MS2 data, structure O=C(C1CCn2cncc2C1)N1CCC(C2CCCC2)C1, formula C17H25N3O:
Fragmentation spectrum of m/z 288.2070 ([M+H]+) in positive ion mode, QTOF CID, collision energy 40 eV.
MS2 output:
over 30%: m/z 121.0766, 140.1440, 149.0717, 288.2078
5 to 30%: m/z 94.0658, 104.0498
up to 5%: m/z 77.0388, 81.0445, 81.0699, 119.0614
Collision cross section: 177.8
